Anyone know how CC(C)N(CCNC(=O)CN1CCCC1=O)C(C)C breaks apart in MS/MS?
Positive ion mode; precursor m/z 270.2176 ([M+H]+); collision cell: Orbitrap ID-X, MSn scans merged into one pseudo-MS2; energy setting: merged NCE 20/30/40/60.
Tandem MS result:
mz_values: [41.0386, 44.0494, 68.0493, 69.0333, 70.0650, 98.0599, 102.1276, 128.1432, 169.0970, 228.1704, 270.2174]
intensity_values: [5, 2, 3, 22, 47, 100, 3, 5, 93, 6, 41]
ann: ["C3H5+", "C2H6N+", "C4H6N+", "C4H5O+", "C4H8N+", "C5H8NO+", "C6H16N+", "C8H18N+", "C8H13N2O2+", "C11H22N3O2+", "C14H28N3O2+"]
